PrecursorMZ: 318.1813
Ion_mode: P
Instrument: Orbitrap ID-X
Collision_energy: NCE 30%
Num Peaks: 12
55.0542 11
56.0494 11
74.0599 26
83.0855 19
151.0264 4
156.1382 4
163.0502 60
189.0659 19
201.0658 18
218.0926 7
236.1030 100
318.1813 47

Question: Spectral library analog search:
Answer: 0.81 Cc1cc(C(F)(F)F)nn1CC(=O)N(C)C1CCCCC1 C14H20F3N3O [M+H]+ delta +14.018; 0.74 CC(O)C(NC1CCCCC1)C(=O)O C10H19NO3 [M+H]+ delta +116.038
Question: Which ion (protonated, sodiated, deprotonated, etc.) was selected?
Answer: [M+H]+
Question: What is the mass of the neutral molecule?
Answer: 317.1739
Question: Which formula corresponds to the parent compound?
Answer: C17H23N3O3
Question: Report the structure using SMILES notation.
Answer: OC(CNC1CCCCC1)COc1ccc(-c2nnco2)cc1
